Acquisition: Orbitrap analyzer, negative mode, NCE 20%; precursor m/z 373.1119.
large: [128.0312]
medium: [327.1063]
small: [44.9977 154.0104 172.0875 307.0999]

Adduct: [M+HCOO]-
Formula: C17H14F2N4O
Fragments: 327.1063 C17H13F2N4O-, 128.0312 C6H4F2N-
Smiles: Cn1ncc(NC(=O)Nc2ccc(F)cc2F)c1-c1ccccc1
